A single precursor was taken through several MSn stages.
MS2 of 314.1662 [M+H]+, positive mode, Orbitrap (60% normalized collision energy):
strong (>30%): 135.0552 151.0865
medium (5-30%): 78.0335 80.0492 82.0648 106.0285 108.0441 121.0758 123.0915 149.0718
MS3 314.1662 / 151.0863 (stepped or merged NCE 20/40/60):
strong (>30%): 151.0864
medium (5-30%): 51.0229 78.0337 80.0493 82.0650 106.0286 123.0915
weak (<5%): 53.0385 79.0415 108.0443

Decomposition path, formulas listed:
C18H21FN3O+, minus C10H10FN gives C8H11N2O+
Question: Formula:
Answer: C18H20FN3O
Question: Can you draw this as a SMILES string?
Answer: CN(C)c1ccc(C(=O)N2CCC(c3ccccc3F)C2)cn1
